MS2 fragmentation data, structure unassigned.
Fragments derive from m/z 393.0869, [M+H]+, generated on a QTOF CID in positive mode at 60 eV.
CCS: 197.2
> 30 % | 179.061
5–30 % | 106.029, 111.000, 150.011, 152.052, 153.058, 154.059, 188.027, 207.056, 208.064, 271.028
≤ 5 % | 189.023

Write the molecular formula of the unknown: C19H13ClN6O2
Proposed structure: Cc1n[nH]c(NC(=O)c2cc(-c3ccco3)n(-c3cccc(Cl)c3)n2)c1C#N
